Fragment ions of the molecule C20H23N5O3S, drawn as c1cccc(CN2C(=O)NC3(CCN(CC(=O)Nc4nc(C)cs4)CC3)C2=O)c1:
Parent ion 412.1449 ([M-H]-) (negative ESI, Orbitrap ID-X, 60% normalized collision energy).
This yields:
270.1242  397 C15H16N3O2-; 242.0927  528 C13H12N3O2-; 214.0741  30; 201.0662  69 C11H9N2O2-; 113.0173  999 C4H5N2S-; 109.0402  115 C5H5N2O-; 94.0657  34 C6H8N-; 81.0453  383 C4H5N2-; 71.9908  30; 52.0188  98 C3H2N-; 41.9981  98 CNO-; 41.0140  78 CHN2-
